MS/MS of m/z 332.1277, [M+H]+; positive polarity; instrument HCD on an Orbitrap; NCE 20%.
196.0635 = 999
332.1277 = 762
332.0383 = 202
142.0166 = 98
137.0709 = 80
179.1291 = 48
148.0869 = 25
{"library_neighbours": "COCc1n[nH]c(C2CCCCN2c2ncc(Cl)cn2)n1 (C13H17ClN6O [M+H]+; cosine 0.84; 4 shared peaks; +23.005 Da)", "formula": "C16H18ClN5O", "rdbe": "10"}
